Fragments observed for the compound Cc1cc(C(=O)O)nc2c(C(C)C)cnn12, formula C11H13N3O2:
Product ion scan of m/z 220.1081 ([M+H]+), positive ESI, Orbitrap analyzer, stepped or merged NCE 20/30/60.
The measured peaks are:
strong (>30%): 192.1130 220.1081
medium (5-30%): 66.0336 93.0445 119.0602 131.0603 132.0681 146.0711 147.0915 158.0712 159.0790 174.1026
